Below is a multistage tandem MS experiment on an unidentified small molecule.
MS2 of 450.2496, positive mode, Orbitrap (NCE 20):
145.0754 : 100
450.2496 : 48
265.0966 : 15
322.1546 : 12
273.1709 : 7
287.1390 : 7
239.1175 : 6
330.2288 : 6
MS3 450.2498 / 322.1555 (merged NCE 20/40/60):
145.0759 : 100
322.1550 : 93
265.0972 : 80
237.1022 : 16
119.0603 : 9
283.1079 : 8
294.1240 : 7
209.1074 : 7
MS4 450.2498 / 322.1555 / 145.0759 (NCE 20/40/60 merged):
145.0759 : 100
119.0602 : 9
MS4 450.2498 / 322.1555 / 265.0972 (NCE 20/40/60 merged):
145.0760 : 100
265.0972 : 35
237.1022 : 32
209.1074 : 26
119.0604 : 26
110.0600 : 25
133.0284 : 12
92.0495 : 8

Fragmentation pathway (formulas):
C25H32N5O3+, minus C6H12N2O gives C19H20N3O2+, minus C10H11NO2 gives C9H9N2+
C25H32N5O3+, minus C6H12N2O gives C19H20N3O2+, minus C3H7N gives C16H13N2O2+
- Ionized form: [M+H]+
- State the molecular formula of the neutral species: C25H31N5O3
- Deduced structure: Cc1ccc2nc(COc3ccccc3C(=O)NCCCN3CCCC(C(N)=O)C3)cn2c1
